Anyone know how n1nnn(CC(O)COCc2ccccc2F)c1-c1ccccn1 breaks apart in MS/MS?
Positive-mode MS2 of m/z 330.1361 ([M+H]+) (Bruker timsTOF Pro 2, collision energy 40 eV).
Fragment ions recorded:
pic 78.0345 / 10, pic 83.0296 / 5, pic 92.0501 / 6, pic 106.0290 / 5, pic 108.0446 / 2, pic 109.0452 / 100 = C7H6F+, pic 180.0817 / 6, pic 198.0720 / 12
CCS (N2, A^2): 170.8
